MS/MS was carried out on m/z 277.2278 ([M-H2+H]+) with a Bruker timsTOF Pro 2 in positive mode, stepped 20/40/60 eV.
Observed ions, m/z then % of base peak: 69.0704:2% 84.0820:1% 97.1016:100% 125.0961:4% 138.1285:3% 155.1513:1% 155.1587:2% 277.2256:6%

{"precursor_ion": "C17H29N2O+", "formula": "C17H30N2O", "groups": "amide; secondary amine; piperidine; pyrrolidine", "smiles": "C1CN(C(=O)C2(CC)CCCC2)CCC1C1CCNC1"}
